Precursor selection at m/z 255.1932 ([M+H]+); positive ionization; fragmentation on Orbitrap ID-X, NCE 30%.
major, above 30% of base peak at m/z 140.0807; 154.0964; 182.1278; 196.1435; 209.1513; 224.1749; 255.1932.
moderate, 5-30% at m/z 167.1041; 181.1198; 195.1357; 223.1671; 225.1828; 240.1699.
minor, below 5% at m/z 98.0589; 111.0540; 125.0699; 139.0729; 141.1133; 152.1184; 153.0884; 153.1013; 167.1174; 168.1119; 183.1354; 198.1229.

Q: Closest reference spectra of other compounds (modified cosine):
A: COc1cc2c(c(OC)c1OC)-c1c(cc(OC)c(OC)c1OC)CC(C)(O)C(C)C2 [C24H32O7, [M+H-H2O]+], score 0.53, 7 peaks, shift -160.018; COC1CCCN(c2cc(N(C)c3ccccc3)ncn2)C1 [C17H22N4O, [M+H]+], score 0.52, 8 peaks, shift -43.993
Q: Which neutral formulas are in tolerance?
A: C13H25F3O (+0.7 ppm), C11H22N6O (+1.6 ppm), C8H23FN6O2 (-2.9 ppm)
Q: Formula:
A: C11H22N6O
Q: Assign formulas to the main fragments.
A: 224.1749 C10H20N6+, 223.1671 C10H19N6+, 209.1513 C9H17N6+, 167.1041 C6H11N6+, 140.0807 C4H8N6+
Q: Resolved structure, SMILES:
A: CCCNc1nc(NCCC)nc(N(C)OC)n1
